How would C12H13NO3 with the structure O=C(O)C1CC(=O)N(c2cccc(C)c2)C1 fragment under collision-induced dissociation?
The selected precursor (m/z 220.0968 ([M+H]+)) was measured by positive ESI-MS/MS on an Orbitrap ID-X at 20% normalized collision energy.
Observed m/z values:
120.0807 / 74 = C8H10N+; 174.0915 / 11 = C11H12NO+; 202.0862 / 4 = C12H12NO2+; 220.0968 / 100 = C12H14NO3+
